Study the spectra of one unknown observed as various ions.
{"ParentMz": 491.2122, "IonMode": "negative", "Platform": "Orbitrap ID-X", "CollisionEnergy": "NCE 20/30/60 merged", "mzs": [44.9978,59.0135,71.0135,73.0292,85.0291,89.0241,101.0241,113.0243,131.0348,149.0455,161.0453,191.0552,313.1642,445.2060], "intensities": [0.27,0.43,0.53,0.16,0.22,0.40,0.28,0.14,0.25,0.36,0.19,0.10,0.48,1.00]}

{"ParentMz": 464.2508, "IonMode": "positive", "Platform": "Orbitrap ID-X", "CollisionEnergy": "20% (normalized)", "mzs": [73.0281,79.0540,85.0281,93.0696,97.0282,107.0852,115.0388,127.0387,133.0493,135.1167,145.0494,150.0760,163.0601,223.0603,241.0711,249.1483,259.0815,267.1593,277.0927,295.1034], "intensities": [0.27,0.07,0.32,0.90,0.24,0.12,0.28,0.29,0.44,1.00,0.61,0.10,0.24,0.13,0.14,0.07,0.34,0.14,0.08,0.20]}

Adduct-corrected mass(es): 446.2140 from 491.2122 as [M+HCOO]-; 446.2170 from 464.2508 as [M+NH4]+.
- Formula: C21H34O10
- Peak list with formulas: from the [M+NH4]+ precursor, 259.0815 C11H15O7+; 145.0494 C6H9O4+; 135.1167 C10H15+; 133.0493 C5H9O4+; 93.0696 C7H9+
- Class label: Lipids and lipid-like molecules > Prenol lipids > Terpene glycosides
- Proposed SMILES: CC1(C)C2CC=C(COC3OC(COC4OCC(O)C(O)C4O)C(O)C(O)C3O)C1C2
- Annotated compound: [(1S,5R)-6,6-Dimethylbicyclo[3.1.1]hept-2-en-2-yl]methyl 6-O-alpha-L-arabinopyranosyl-beta-D-glucopyranoside
